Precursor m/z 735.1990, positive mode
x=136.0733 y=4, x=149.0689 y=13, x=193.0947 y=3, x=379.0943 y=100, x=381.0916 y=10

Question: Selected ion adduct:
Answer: [2M+Na]+
Question: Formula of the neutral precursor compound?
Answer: C15H20N2O6S
Question: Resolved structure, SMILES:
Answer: CNC(=O)C1(COC)CCCN1S(=O)(=O)c1ccc2c(c1)OCO2
Question: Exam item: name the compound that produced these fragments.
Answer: 1-(1,3-dioxaindane-5-sulfonyl)-2-(methoxymethyl)-N-methylpyrrolidine-2-carboxamide
Question: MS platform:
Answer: Bruker timsTOF Pro 2
Question: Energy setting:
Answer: 60 eV
Question: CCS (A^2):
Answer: 272.6
